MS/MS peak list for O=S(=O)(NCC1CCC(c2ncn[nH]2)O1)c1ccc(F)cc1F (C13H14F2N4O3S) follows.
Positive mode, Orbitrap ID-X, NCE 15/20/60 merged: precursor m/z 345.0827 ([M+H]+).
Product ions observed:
Large: 345.0823 176.9818. Medium: 141.0257 134.0711 133.0633 129.0144 122.0710 108.0553.
